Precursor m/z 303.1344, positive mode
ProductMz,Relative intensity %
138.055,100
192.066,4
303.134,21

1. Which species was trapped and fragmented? [M+H]+
2. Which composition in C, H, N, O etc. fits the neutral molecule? C16H18N2O4
3. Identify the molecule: 6-methoxy-4-[5-(propan-2-yl)-1,3-oxazole-4-carbonyl]-3,4-dihydro-2H-1,4-benzoxazine
4. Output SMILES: COc1ccc2c(c1)N(C(=O)c1ncoc1C(C)C)CCO2
5. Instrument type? Bruker timsTOF Pro 2
6. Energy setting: 20 eV
7. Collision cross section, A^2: 163.2
